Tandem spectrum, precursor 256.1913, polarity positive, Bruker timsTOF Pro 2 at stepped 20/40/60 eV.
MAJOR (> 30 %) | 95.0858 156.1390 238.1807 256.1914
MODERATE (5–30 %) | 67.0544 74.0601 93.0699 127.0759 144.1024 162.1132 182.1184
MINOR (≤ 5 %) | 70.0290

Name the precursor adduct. [M+H]+. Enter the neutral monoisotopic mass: 255.1834. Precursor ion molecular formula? C14H26NO3+. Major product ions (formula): 238.1807 C14H24NO2+; 162.1132 C7H16NO3+; 156.1390 C9H18NO+; 144.1024 C7H14NO2+; 95.0858 C7H11+. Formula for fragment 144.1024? C7H14NO2+. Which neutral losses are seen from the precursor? H2O (water) to 238.1807. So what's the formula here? C14H25NO3. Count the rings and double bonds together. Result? 3. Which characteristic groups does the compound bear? amide; alcohol; morpholine. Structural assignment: C(C(=O)N1CCOC2(CCCCC2)C1)C(O)CC. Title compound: 3-hydroxy-1-{1-oxa-4-azaspiro[5.5]undecan-4-yl}pentan-1-one.
